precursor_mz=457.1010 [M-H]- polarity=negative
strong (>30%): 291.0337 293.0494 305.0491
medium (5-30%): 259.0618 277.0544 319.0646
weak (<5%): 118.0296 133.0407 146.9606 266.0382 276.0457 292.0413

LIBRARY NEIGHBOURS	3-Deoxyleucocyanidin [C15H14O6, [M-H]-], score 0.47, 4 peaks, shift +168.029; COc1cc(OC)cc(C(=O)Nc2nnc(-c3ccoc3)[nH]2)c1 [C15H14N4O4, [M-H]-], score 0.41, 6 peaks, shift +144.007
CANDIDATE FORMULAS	C21H22N4O4S2 (+0.1 ppm), C19H22ClF2N4O3P (-0.7 ppm), C12H29Cl2FN6O3S2 (-4.6 ppm); 189 CHNOPSFCl formulas within 5 ppm
FORMULA	C21H22N4O4S2
FRAGMENTS	305.0491 C16H9N4OS-, 293.0494 C15H9N4OS-, 291.0337 C15H7N4OS-
SMILES	CC(C)(C)S(=O)(=O)c1cc2c(Nc3ccc4scnc4c3)ncnc2cc1OCCO
NAME	RIP2 kinase inhibitor 1
INSTRUMENT	Orbitrap ID-X
COLLISION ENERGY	NCE 60%
